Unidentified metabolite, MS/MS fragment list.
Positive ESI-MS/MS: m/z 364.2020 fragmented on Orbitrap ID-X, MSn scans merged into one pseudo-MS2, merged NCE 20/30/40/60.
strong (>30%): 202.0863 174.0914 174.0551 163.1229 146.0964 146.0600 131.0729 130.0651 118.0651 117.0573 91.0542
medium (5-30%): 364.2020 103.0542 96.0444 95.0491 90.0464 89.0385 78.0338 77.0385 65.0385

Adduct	[M+H]+
Formula	C22H25N3O2
Groups	amide; benzene ring; pyridine; indole
Smiles	CCOc1cccc2[nH]cc(CC(=O)NCC3(c4ccccn4)CCC3)c12
